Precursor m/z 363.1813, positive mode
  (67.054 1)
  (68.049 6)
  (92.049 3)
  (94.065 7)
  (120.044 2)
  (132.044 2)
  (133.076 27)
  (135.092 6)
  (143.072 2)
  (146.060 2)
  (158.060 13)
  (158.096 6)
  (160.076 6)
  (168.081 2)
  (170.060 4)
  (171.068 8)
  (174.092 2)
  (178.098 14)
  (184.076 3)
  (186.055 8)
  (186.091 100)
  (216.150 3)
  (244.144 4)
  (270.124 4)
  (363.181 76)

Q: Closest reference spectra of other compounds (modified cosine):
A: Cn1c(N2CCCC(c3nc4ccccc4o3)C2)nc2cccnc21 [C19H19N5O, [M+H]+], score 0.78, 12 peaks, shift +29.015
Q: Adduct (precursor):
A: [M+H]+
Q: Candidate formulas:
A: C13H23F5N4O2 (-0.3 ppm), C21H22N4O2 (-0.7 ppm), C10H27FN6O5S (-2.1 ppm), C15H28Cl2N6 (-3.4 ppm), C18H23FN4O3 (-3.9 ppm); 33 CHNOPSFCl formulas within 5 ppm
Q: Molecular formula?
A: C21H22N4O2
Q: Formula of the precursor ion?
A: C21H23N4O2+
Q: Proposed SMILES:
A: Cc1cc(C(=O)N2CCCC(c3nc4ccccc4o3)C2)nc(C2CC2)n1
Q: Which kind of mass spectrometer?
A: Orbitrap ID-X
Q: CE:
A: stepped or merged NCE 20/30/45/60
